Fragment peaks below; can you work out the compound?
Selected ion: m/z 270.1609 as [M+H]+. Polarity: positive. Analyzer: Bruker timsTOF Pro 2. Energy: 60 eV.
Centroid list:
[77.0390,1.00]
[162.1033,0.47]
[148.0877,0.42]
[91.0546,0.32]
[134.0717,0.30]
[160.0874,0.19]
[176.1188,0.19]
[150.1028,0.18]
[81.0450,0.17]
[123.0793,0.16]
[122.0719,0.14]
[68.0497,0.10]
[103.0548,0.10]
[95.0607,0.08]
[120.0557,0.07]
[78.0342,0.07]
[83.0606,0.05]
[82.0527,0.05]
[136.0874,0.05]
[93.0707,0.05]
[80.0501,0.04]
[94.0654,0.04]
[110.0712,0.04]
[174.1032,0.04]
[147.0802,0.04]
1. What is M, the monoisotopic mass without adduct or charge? 269.1528
2. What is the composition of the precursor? C16H20N3O+
3. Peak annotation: 162.1033 C9H12N3+; 148.0877 C8H10N3+; 134.0717 C7H8N3+; 91.0546 C7H7+; 77.0390 C6H5+
4. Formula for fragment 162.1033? C9H12N3+
5. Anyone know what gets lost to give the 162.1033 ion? C7H8O
6. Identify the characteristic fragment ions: 77.0390 = phenyl
7. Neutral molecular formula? C16H19N3O
8. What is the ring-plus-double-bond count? 9
9. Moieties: benzene ring
10. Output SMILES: c1ccc(OCCn2nc(C3CC3)nc2C2CC2)cc1
